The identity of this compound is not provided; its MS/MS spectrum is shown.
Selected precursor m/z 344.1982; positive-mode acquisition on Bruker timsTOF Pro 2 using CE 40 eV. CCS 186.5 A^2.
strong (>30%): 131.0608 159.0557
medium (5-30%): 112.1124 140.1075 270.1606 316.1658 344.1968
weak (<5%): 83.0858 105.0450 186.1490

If [M+H]+ is correct, the neutral compound is 344.1982 - 1.0073 = 343.1909 Da.
Within 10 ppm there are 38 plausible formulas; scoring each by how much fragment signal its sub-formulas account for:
C12H25N9OS +1.9 ppm, 71%
C19H25N3O3 +3.9 ppm, 100%
C14H23F2N7O -6.7 ppm, 72%
C13H26N7O2P +6.9 ppm, 77%
C12H22FN9O2 +8.4 ppm, 77%
Top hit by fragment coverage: C19H25N3O3 [+3.9 ppm, RDBE 9]
Fragment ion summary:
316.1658 C17H22N3O3+, loss of ethylene (C2H4)
270.1606 C16H20N3O+, loss of C3H6O2
186.1490 C10H20NO2+, loss of C9H6N2O
159.0557 C9H7N2O+, loss of C10H19NO2
140.1075 C8H14NO+, loss of C11H12N2O2
131.0608 C8H7N2+, loss of C11H19NO3
112.1124 C7H14N+, loss of C12H12N2O3
It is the C19H25N3O3 compound drawn as CCOC(=O)C1(C(C)C)CCN(C(=O)Cc2cn3ccccc3n2)C1.
